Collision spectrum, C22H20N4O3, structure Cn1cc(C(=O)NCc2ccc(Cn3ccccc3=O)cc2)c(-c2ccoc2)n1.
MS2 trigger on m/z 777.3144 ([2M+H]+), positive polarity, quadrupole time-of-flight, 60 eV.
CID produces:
"ProductMz","INTENSITY (%)"
"149.0715","4"
"175.0507","100"
"190.0616","4"
"249.1023","3"
"277.0978","17"
"294.1242","62"
CCS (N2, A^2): 256.4
